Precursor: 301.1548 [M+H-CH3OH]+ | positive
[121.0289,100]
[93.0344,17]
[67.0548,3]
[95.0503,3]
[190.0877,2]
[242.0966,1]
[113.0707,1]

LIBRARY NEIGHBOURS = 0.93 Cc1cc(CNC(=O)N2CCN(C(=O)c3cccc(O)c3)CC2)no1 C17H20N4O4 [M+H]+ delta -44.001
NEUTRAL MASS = 332.1736
CANDIDATE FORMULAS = C18H24N2O4 (+0.4 ppm), C18H27ClF2O (+5.7 ppm), C17H27F2O2P (+6.2 ppm), C16H23F3N2O2 (+7.8 ppm); 36 CHNOPSFCl formulas within 10 ppm
FORMULA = C18H24N2O4
PRECURSOR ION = C17H21N2O3+
NAME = 2-cyclopropyl-1-[4-(4-hydroxybenzoyl)piperazin-1-yl]-2-methoxypropan-1-one
SMILES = COC(C)(C(=O)N1CCN(C(=O)c2ccc(O)cc2)CC1)C1CC1
INSTRUMENT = Bruker timsTOF Pro 2
COLLISION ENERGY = 40 eV
CCS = 176.1
